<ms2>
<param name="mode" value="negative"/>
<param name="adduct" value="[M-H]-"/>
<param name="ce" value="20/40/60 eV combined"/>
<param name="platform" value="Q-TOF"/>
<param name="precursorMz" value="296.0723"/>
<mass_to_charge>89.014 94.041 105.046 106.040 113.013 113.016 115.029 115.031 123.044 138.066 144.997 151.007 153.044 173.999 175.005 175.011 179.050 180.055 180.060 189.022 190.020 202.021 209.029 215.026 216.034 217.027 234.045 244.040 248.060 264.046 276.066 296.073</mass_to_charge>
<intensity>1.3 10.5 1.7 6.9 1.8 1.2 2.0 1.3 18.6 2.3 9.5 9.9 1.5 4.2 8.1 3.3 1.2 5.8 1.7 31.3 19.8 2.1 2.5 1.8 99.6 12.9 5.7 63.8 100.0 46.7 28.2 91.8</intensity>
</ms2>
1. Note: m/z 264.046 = C11H8ClFN5-
2. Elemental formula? C12H13ClFN5O
3. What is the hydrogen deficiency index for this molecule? 8
4. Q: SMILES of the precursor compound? COC1CN(c2ncc(Cl)cc2F)CC1c1c[nH]nn1
